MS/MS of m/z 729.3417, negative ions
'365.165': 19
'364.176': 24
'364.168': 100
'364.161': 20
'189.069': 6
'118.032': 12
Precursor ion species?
[2M-H]-
Which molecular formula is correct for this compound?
C21H23N3O3
Structure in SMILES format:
CCNC(=O)c1cccc(NC(=O)c2ccc3c(c2)CCN3C(=O)CC)c1
Instrument:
Bruker timsTOF Pro 2
CE:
60 eV
Collision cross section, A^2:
269.3
